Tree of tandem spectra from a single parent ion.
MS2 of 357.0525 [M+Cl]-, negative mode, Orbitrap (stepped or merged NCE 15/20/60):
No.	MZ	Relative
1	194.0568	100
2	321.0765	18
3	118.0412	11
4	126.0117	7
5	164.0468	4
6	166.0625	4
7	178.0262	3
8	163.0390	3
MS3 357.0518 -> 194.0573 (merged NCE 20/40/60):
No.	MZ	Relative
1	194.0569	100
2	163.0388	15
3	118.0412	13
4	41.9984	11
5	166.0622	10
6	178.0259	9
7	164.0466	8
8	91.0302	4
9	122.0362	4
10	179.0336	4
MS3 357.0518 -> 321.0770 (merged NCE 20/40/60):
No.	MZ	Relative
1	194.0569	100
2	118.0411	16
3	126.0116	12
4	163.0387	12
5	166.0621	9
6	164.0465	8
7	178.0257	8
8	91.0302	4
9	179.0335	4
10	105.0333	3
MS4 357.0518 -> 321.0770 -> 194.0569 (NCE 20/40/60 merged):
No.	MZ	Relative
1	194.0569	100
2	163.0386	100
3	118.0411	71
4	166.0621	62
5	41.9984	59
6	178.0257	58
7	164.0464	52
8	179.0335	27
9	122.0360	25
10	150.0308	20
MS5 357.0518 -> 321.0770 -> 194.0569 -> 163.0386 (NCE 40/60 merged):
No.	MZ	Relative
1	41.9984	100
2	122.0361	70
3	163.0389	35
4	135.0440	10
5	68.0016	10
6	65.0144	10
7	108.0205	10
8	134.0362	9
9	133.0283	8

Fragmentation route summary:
C14H15Cl2N4O3- -(C6H7Cl2N)-> C8H8N3O3-
C14H15Cl2N4O3- -(ClH)-> C14H14ClN4O3- -(C6H6ClN)-> C8H8N3O3- -(CH3O)-> C7H5N3O2-
1. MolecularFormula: C14H15ClN4O3
2. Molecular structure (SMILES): COCc1cc(=O)n(CC(=O)Nc2ccc(Cl)cc2)c(N)n1
3. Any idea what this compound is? 2-[2-AMINO-4-(METHOXYMETHYL)-6-OXO-1,6-DIHYDROPYRIMIDIN-1-YL]-N-(4-CHLOROPHENYL)ACETAMIDE
